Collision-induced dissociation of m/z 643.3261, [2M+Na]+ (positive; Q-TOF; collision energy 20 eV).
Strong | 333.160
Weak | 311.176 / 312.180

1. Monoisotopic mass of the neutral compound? 310.1693
2. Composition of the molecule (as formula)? C16H23FN2O3
3. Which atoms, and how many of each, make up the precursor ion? C32H46F2N4NaO6+
